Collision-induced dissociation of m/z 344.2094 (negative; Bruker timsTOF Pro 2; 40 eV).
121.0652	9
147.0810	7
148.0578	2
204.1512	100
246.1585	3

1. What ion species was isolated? [M-H]-
2. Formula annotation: C18H27N5O2
3. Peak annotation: 204.1512 C12H18N3-
4. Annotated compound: N-[5-methyl-6-(2-methylpiperidin-1-yl)pyridin-3-yl]-2-(3-oxopiperazin-1-yl)acetamide
5. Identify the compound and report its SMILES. Cc1cc(NC(=O)CN2CCNC(=O)C2)cnc1N1CCCCC1C
